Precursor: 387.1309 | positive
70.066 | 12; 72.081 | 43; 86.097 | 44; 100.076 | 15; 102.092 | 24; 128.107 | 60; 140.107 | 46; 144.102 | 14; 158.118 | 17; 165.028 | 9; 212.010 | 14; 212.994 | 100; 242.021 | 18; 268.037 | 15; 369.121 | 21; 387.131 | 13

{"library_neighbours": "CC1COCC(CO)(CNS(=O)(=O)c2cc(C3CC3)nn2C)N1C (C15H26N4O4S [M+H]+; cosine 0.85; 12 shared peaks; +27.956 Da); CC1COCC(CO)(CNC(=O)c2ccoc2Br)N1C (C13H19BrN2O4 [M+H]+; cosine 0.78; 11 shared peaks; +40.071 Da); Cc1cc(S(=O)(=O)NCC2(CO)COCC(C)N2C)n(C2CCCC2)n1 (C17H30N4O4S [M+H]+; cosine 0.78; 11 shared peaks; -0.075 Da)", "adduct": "[M+H]+", "candidate_formulas": "C13H21F3N4O4S (+0.2 ppm), C11H15F5N8O2 (-0.5 ppm), C12H19N8O5P (+5.2 ppm), C12H23FN4O7S (-9.1 ppm); 141 CHNOPSFCl formulas within 10 ppm", "formula": "C13H21F3N4O4S", "precursor_ion": "C13H22F3N4O4S+", "fragments": "212.994 C5H4F3N2O2S+, 140.107 C8H14NO+, 128.107 C7H14NO+, 86.097 C5H12N+, 72.081 C4H10N+", "smiles": "c1c(C(F)(F)F)nn(C)c1S(=O)(=O)NCC1(CO)COCC(C)N1C", "instrument": "Bruker timsTOF Pro 2", "collision_energy": "40 eV", "ccs": "188.1"}
